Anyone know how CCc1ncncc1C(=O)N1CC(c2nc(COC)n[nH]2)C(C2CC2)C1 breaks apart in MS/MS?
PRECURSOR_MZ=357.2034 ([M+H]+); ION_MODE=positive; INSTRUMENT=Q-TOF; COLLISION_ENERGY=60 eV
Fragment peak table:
78.0349 50
79.0300 163
80.0502 620
91.0546 45
107.0614 916
108.0451 187
108.0811 45
133.0767 112
134.0755 49
135.0562 999
147.0795 45
162.1029 96
